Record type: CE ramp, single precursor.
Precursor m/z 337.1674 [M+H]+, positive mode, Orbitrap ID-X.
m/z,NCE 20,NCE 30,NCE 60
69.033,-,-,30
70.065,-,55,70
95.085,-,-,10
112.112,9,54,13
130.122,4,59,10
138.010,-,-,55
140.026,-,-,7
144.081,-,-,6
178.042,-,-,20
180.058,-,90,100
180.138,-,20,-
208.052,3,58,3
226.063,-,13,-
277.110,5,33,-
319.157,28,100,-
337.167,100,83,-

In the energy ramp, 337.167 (C18H26ClN2O2+) starts as the base peak and 180.058 (C10H11ClN+) ends as it.
Annotate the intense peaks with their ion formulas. 319.157 C18H24ClN2O+; 277.110 C15H18ClN2O+; 208.052 C11H11ClNO+; 180.138 C11H18NO+; 180.058 C10H11ClN+; 178.042 C10H9ClN+; 138.010 C7H5ClN+; 130.122 C7H16NO+. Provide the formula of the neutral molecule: C18H25ClN2O2. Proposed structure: CC(O)CC1CCCN1C(=O)C1CCN(c2ccccc2Cl)C1. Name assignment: 1-{1-[1-(2-chlorophenyl)pyrrolidine-3-carbonyl]pyrrolidin-2-yl}propan-2-ol.
